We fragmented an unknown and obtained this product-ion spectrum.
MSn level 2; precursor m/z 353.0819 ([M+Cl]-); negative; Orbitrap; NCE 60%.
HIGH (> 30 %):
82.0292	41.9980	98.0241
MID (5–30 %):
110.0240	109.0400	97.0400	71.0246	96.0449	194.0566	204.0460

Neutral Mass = 318.1128
Precursor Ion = C15H15ClFN4O3-
Fragments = 98.0241 C4H4NO2-; 82.0292 C4H4NO-; 41.9980 CNO-
Diagnostic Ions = 41.9980 = cyanate
Formula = C15H15FN4O3
Rdbe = 10
Groups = amide; lactam; benzene ring; aryl fluoride
Smiles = Cc1noc(CNC(=O)C2CC(=O)N(c3ccc(F)cc3)C2)n1
